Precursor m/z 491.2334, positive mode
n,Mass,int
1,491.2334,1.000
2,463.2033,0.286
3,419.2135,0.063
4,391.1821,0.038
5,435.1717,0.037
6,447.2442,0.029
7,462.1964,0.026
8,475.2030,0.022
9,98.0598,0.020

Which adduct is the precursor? [M]+. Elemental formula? C32H31N2O3+. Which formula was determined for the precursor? C32H31N2O3+. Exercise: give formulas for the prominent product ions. 463.2033 C30H27N2O3+; 435.1717 C28H23N2O3+; 419.2135 C29H27N2O+; 391.1821 C27H23N2O+. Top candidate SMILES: O=C(O)c1ccccc1C1=c2cc3c4c(c2Oc2c1cc1c5c2CCCN5CCC1)CCC[N+]=4CCC3. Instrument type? Orbitrap ID-X, MSn scans merged into one pseudo-MS2. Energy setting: merged NCE 20/40/60/75.
